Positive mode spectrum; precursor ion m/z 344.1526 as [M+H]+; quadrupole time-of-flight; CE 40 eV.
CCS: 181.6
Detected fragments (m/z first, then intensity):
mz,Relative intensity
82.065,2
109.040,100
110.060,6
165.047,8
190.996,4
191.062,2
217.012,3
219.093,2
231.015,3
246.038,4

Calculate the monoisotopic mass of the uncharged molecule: 343.1445
Deduce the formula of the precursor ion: C17H19FN5O2+
Top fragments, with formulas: 165.047 C8H6FN2O+; 110.060 C6H8NO+; 109.040 C5H5N2O+
Assignment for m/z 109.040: C5H5N2O+
What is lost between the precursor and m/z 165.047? C9H13N3O
Proposed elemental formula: C17H18FN5O2
Rings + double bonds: 11
Which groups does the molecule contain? amide, benzene ring, piperidine, pyrazole, aryl fluoride
Inferred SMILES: Cn1cc(C(=O)NC2CCN(c3nc4c(F)cccc4o3)CC2)cn1
